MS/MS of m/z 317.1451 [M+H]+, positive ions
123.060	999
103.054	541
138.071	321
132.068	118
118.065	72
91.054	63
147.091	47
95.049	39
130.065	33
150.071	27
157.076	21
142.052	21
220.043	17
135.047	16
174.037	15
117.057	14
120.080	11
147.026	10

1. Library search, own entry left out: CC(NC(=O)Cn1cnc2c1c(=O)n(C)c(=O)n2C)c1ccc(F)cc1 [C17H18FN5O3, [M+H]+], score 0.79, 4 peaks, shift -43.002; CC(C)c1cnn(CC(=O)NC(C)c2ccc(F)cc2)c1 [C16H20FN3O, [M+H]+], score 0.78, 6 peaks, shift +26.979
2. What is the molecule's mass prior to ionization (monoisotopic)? 316.1387
3. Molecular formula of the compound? C18H18F2N2O
4. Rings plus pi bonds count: 10
5. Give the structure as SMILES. Fc1ccccc1C(C)C(=O)Nc1ccc2c(c1F)CCNC2
6. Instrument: Orbitrap ID-X
7. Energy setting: NCE 60
